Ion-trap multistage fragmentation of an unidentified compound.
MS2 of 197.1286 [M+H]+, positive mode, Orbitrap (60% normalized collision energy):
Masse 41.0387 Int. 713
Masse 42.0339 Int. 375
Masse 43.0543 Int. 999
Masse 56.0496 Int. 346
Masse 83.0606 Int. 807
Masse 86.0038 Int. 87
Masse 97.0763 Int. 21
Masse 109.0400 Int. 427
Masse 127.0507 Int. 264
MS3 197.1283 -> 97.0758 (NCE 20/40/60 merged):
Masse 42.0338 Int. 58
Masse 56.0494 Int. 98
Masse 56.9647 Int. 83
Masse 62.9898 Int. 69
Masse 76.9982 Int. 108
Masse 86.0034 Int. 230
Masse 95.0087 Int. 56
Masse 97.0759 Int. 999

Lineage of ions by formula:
C10H17N2O2+ -(C5H8O2)-> C5H9N2+
Anyone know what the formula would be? C10H16N2O2
Can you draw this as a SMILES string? C(=O)(O)c1cnn(C(C)C(C)C)c1C
